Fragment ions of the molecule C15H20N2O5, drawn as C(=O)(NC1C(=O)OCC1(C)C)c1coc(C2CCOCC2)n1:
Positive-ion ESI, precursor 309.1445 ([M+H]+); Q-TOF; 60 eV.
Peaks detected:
[180.0661,223][C9H10NO3+] [152.0713,390][C8H10NO2+] [150.0556,625][C8H8NO2+]
[134.0606,288][C8H8NO+] [124.0767,219][C7H10NO+] [122.0608,682][C7H8NO+]
[106.0661,398][C7H8N+] [96.0818,218][C6H10N+] [94.0659,1000][C6H8N+]
[93.0584,202][C6H7N+] [79.0552,266][C6H7+] [77.0396,461][C6H5+]
CCS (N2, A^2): 173.9
